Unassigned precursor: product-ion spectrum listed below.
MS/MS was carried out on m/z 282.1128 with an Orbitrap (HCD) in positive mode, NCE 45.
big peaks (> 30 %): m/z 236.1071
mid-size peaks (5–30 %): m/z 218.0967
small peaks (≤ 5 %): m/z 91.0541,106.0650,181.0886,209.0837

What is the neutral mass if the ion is [M+H]+? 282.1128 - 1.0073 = 281.1055 Da.
Exam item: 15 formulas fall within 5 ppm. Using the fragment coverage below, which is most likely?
C8H17FN5O3P +0.8 ppm, 97%
C17H15NO3 +1.2 ppm, 100%
C9H16F5NO3 +1.7 ppm, 90%
C7H13F2N7O3 +2.6 ppm, 85%
Formula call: C17H15NO3 | +1.2 ppm | RDBE 11
Reading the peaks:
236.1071 C16H14NO+, loss of formic acid (or H2O + CO) (CH2O2)
218.0967 C16H12N+, loss of CH4O3
209.0837 C14H11NO+, loss of C3H5O2
181.0886 C13H11N+, loss of C4H5O3
Interpreted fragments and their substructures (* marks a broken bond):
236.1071 *C(C)c1ccc(N2Cc3ccccc3C2=O)cc1
209.0837 *c1ccc(N2Cc3ccccc3C2=O)cc1
Compound: indoprofen. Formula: C17H15NO3. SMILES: c1cccc2c1C(=O)N(c1ccc(C(C)C(=O)O)cc1)C2.
Superclass/class: Phenylpropanoic acids
